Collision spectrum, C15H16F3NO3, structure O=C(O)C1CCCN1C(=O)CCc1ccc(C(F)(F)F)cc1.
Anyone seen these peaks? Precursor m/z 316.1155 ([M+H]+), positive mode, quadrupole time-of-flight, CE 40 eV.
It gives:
70.066 51
116.071 54
133.046 49
153.052 73
159.043 7
173.058 100
